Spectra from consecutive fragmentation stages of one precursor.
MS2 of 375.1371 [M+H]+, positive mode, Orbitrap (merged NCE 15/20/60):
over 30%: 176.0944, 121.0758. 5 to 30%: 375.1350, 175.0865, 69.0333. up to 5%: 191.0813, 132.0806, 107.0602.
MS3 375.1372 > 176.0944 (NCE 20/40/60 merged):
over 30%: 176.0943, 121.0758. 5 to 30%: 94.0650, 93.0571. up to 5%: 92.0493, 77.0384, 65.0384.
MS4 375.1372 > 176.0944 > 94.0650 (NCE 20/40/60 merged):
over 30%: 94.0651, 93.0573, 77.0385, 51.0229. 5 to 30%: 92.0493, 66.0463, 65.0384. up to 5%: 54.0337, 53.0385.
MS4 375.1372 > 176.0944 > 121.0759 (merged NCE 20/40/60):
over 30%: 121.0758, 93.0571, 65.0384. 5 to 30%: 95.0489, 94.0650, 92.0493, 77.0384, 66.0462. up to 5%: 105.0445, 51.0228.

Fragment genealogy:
C19H23N2O4S+ -(C9H11O3S)-> C10H12N2O+ -(C4H4NO)-> C6H8N+
C19H23N2O4S+ -(C9H11O3S)-> C10H12N2O+ -(C3H3O)-> C7H9N2+
formula: C19H22N2O4S
smiles: COc1cc(C)c(C)cc1S(=O)(=O)Nc1ccc(N2CCCC2=O)cc1
